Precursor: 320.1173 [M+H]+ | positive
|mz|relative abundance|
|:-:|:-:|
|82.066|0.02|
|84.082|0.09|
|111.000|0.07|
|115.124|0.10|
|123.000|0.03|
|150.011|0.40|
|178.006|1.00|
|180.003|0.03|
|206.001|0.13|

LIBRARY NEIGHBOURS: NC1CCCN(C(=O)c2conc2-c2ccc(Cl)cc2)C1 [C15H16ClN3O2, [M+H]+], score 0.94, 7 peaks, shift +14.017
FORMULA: C16H18ClN3O2
RDBE: 9
SMILES: CNCC1CCN(C(=O)c2conc2-c2ccc(Cl)cc2)C1
INSTRUMENT: Bruker timsTOF Pro 2
COLLISION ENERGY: 40 eV
CCS: 170.5
